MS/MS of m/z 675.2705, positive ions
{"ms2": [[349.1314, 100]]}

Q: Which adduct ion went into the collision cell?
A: [2M+Na]+
Q: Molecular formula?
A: C14H22N4O3S
Q: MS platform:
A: Bruker timsTOF Pro 2
Q: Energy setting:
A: 20 eV
Q: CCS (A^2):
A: 236.8
